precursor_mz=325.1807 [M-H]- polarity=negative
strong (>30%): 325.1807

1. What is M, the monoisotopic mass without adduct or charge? 326.1882
2. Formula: C21H26O3
3. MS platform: Orbitrap ID-X
4. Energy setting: 20% (normalized)
